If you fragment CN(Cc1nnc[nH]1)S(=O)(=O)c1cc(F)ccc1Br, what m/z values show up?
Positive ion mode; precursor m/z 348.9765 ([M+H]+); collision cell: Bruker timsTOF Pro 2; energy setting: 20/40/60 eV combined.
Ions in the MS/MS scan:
348.977 100 C10H11BrFN4O2S+
82.041 55
83.049 35
172.940 33 C6H3BrF+
267.945 17 C7H8BrFNO2S+
236.902 13 C6H3BrFO2S+
200.947 9
94.022 8 C6H3F+
